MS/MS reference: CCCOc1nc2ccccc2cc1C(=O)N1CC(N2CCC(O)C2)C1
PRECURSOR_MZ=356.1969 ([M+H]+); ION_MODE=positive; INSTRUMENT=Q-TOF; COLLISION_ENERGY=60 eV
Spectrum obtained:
ions = {80.0505: (7, "C5H6N+"), 89.0399: 9, 100.0767: (14, "C5H10NO+"), 101.0397: 11, 108.0819: (27, "C7H10N+"), 116.0503: (75, "C8H6N+"), 126.0925: (17, "C7H12NO+"), 128.0504: (80, "C9H6N+"), 130.0660: (3, "C9H8N+"), 144.0452: (8, "C9H6NO+"), 156.0454: (14, "C10H6NO+"), 158.0608: (4, "C10H8NO+"), 167.0740: (6, "C12H9N+"), 168.0809: (4, "C12H10N+"), 172.0403: (100, "C10H6NO2+"), 174.0557: (66, "C10H8NO2+")}
Collision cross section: 191.2
